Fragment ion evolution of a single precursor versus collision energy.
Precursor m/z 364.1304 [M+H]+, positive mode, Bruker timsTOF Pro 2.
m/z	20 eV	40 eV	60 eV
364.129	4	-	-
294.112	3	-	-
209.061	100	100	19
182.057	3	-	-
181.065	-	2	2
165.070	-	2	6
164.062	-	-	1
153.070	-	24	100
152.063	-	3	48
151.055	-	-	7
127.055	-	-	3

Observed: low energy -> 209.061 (C14H9O2+) base peak; high energy -> 153.070 (C12H9+) base peak.
{"fragments": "209.061 C14H9O2+; 153.070 C12H9+; 152.063 C12H8+", "formula": "C20H17N3O4", "smiles": "Cc1c(C(=O)N2CCOCC2c2ncon2)oc2c1ccc1ccccc12"}
